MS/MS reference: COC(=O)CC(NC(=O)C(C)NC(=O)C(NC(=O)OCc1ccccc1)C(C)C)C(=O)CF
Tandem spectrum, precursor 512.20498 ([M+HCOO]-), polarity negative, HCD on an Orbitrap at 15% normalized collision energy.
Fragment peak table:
strong (>30%): 358.14047 [C18H20N3O5-]
medium (5-30%): 338.13446 [C15H20N3O6-]
weak (<5%): 212.10345 [C9H14N3O3-]
